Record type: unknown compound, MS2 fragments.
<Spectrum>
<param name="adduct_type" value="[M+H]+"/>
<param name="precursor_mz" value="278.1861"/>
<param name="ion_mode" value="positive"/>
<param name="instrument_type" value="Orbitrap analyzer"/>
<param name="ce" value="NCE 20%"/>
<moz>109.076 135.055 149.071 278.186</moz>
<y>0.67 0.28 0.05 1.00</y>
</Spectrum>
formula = C15H23N3O2
rdbe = 6
smiles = N(C(=O)NC1CC(C)(C)OC1(C)C)c1ccnc(C)c1
